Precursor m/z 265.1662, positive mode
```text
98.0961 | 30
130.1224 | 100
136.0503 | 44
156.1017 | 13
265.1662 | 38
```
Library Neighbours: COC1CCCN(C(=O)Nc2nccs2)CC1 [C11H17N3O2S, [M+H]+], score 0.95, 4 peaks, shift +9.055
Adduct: [M+H]+
Candidate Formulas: C13H20N4O2 (+1.1 ppm), C13H28OS2 (+2.9 ppm), C10H21FN4O3 (-3.2 ppm), C8H21ClN8 (+4.4 ppm)
Formula: C13H20N4O2
Fragments: 156.1017 C8H14NO2+, 136.0503 C6H6N3O+, 130.1224 C7H16NO+, 98.0961 C6H12N+
Smiles: COC1(C)CCCN(C(=O)Nc2ccnnc2C)C1
Name: 3-methoxy-3-methyl-N-(3-methylpyridazin-4-yl)piperidine-1-carboxamide
Instrument: Orbitrap ID-X
Collision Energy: NCE 20%
